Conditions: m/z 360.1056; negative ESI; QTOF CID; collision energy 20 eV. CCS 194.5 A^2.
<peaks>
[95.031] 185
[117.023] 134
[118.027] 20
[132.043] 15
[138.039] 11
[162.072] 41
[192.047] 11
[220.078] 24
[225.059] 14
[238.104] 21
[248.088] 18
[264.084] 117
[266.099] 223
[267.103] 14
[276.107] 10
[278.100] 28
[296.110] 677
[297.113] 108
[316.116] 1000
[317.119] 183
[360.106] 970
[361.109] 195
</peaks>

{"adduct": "[M-H]-", "formula": "C19H17F2NO4", "precursor_ion": "C19H16F2NO4-", "fragments": "316.116 C18H16F2NO2-; 266.099 C17H13FNO-; 162.072 C10H9FN-; 95.031 C6H4F-", "groups": "carboxylic acid, amide, benzene ring, aryl fluoride", "smiles": "C1CC(CNC(=O)c2ccc(C(=O)O)cc2F)C(c2ccc(F)cc2)O1", "name": "rac-3-fluoro-4-({[(2R,3S)-2-(4-fluorophenyl)oxolan-3-yl]methyl}carbamoyl)benzoic acid"}
